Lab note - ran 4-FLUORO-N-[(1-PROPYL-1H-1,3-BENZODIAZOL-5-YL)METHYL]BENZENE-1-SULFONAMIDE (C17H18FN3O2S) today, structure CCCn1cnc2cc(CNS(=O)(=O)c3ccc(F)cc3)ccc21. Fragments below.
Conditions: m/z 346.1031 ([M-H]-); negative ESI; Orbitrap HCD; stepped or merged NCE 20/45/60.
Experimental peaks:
63.962:33 64.970:28 91.981:3 95.030:17 95.061:3 111.024:3 158.991:26 310.103:17 346.103:100
